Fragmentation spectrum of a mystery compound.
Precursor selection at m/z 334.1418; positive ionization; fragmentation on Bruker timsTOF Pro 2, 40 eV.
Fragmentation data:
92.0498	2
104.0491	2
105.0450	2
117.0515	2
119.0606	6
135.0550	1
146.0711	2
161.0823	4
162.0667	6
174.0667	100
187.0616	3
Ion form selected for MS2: [M+H]+
Determine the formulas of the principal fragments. 187.0616 C9H7N4O+, 174.0667 C9H8N3O+, 162.0667 C8H8N3O+, 161.0823 C8H9N4+
What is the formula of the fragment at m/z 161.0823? C8H9N4+
From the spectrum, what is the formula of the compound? C17H15N7O
Count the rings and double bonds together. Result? 14
Which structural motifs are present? amide; benzene ring; pyrazole
What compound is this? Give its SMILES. Cn1ncc(C(=O)Nc2ccc(-c3nnc[nH]3)cc2)c1-n1cccc1
